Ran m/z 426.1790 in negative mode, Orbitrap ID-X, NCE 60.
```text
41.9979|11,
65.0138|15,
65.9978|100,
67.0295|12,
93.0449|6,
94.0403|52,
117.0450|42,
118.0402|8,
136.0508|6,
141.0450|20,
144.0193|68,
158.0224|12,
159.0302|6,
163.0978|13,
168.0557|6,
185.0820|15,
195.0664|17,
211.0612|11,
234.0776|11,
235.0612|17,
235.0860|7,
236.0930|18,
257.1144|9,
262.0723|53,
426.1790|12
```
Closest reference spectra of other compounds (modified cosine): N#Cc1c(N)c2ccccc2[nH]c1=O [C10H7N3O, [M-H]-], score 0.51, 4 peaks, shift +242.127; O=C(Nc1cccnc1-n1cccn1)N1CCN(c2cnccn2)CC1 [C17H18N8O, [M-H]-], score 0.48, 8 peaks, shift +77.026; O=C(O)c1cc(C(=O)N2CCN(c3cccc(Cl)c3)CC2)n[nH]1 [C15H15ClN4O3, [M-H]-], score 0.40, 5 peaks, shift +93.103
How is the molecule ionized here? [M-H]-
Determine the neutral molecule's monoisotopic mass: 427.1869
Which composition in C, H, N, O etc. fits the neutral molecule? C22H21N9O
What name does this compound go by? N-PHENYL-6-{4-[4-(PYRIMIDIN-2-YL)PIPERAZINE-1-CARBONYL]-1H-IMIDAZOL-1-YL}PYRIMIDIN-4-AMINE
Deduced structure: O=C(c1cn(-c2cc(Nc3ccccc3)ncn2)cn1)N1CCN(c2ncccn2)CC1
